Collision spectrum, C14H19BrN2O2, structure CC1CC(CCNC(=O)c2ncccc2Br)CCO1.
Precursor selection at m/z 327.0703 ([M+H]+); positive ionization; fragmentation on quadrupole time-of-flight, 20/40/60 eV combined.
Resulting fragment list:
76.0188 5 C5H2N+
109.1021 11 C8H13+
155.9454 100 C5H3BrN+
173.9561 6
183.9402 38 C6H3BrNO+
200.9663 26 C6H6BrN2O+
212.9662 26 C7H6BrN2O+
309.0616 2 C14H18BrN2O+
327.0707 29 C14H20BrN2O2+
